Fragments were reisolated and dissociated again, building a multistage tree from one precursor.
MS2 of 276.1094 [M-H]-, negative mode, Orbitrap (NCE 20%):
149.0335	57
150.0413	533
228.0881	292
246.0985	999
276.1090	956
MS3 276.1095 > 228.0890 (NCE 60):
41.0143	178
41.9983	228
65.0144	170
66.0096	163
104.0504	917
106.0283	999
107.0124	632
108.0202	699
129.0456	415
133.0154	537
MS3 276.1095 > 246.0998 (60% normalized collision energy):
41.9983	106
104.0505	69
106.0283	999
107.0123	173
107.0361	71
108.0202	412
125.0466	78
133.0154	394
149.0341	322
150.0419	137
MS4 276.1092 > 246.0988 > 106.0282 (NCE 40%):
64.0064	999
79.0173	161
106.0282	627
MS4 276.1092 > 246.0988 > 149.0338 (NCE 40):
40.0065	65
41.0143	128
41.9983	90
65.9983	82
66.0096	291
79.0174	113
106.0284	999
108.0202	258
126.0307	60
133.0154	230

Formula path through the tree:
C12H14N5O3- -(CH4O2)-> C11H10N5O-
C12H14N5O3- -(CH2O)-> C11H12N5O2- -(C7H10NO2)-> C4H2N4-
C12H14N5O3- -(CH2O)-> C11H12N5O2- -(C6H9O)-> C5H3N5O-
Question: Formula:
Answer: C12H15N5O3
Question: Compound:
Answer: Entecavir
Question: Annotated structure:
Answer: c1(N)nc(=O)c2ncn(C3CC(O)C(CO)C3=C)c2[nH]1
